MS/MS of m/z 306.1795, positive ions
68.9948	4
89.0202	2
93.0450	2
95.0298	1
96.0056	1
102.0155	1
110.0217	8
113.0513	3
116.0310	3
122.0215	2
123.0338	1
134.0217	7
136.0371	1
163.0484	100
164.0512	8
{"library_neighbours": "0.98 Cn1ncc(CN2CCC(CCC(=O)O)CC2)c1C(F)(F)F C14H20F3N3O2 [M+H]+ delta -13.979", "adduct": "[M+H]+", "formula": "C14H22F3N3O", "fragments": "163.0484 C6H6F3N2+; 134.0217 C5H3F3N+; 68.9948 CF3+", "smiles": "C1(C)(C)OC(C)(C)CC1NCc1cn(C)nc1C(F)(F)F", "name": "2,2,5,5-tetramethyl-N-{[1-methyl-3-(trifluoromethyl)-1H-pyrazol-4-yl]methyl}oxolan-3-amine", "instrument": "Bruker timsTOF Pro 2", "collision_energy": "60 eV", "ccs": "167.1"}
